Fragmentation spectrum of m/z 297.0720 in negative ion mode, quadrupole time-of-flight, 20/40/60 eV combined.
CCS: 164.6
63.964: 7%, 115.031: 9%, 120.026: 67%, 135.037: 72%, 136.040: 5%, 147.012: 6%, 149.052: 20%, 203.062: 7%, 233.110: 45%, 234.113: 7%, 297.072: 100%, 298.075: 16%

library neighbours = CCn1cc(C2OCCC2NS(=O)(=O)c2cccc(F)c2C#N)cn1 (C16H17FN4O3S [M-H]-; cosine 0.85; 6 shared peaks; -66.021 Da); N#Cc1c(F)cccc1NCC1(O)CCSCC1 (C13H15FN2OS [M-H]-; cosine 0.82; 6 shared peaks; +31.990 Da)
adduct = [M-H]-
neutral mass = 298.0787
candidate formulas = C14H19O3PS (+0.1 ppm), C13H15FN2O3S (+1.8 ppm), C8H16ClFN6OS (+4.7 ppm), C6H15F4N4O3P (-8.4 ppm); 52 CHNOPSFCl formulas within 10 ppm
formula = C13H15FN2O3S
precursor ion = C13H14FN2O3S-
smiles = c1ccc(F)c(C#N)c1NCC1(O)CCS(=O)(=O)CC1
